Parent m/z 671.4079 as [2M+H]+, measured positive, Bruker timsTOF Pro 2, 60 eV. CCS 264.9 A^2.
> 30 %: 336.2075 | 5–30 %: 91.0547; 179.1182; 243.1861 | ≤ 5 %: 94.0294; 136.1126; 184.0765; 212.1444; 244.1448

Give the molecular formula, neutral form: C21H25N3O
Annotate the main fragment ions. 336.2075 C21H26N3O+; 243.1861 C16H23N2+; 184.0765 C12H10NO+; 179.1182 C10H15N2O+; 136.1126 C9H14N+; 94.0294 C5H4NO+; 91.0547 C7H7+
DBE: 11
SMILES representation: O=C(c1cc[nH]c1)N1CC2CCC1C1CN(Cc3ccccc3)CC21
